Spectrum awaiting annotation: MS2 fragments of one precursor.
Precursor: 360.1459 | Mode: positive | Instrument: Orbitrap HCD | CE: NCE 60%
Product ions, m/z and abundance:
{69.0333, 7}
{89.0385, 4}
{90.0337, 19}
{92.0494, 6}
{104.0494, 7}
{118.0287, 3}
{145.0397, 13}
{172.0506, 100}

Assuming [M+H]+, subtracting the adduct gives 360.1459 - 1.0073 = 359.1386 Da for the neutral.
Note: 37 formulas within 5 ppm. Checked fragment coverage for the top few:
C20H17N5O2 +1.1 ppm, 100%
C17H18FN5O3 -2.1 ppm, 100%
C18H22N3O3P -3.5 ppm, 100%
C19H22ClN3O2 -4.0 ppm, 100%
C15H17F4N5O +4.7 ppm, 100%
Tied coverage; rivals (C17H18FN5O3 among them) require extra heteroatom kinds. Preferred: C20H17N5O2, +1.1 ppm, RDBE 15.
Which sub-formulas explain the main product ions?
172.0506 C9H6N3O+, loss of C11H12N2O
118.0287 C7H4NO+, loss of C13H14N4O
104.0494 C7H6N+, loss of C13H12N4O2
92.0494 C6H6N+, loss of C14H12N4O2
90.0337 C6H4N+, loss of C14H14N4O2
89.0385 C7H5+, loss of C13H13N5O2
In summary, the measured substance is O=C(NCCc1coc(-c2ccccc2)n1)c1ccccc1-n1cncn1, of composition C20H17N5O2.
